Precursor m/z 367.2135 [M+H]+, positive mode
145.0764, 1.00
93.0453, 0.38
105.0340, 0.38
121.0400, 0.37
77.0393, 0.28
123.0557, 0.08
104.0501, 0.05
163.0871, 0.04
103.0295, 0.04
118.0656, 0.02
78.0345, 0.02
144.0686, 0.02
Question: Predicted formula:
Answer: C21H26N4O2
Question: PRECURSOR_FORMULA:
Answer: C21H27N4O2+
Question: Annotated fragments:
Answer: 145.0764 C9H9N2+, 121.0400 C6H5N2O+, 105.0340 C7H5O+, 93.0453 C5H5N2+, 77.0393 C6H5+
Question: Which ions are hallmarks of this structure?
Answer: 105.0340 = benzoyl; 77.0393 = phenyl
Question: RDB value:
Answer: 11
Question: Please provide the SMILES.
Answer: CC(C)Nc1ncccc1C(=O)NC1CCN(C(=O)c2ccccc2)CC1
Question: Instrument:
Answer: Bruker timsTOF Pro 2
Question: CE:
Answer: 60 eV
Question: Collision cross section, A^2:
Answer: 194.0
